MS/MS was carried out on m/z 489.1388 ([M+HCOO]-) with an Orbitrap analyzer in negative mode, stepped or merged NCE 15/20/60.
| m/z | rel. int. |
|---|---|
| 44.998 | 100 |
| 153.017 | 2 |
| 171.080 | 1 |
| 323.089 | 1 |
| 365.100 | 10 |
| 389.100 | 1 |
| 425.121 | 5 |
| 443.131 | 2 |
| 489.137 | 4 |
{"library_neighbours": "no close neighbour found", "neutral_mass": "444.1407", "formula": "C24H25FO5S", "smiles": "Cc1ccc(C2OC(CO)C(O)C(O)C2O)cc1Cc1ccc(-c2ccc(F)cc2)s1"}
